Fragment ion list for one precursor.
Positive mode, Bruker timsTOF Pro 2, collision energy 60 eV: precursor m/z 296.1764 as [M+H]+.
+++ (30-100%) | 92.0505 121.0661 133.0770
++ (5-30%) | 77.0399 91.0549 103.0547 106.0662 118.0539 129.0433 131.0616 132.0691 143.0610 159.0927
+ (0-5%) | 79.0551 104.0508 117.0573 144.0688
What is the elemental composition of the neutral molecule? C18H21N3O
Any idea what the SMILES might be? CC(NCc1cccc(CO)c1)c1nc2ccccc2n1C
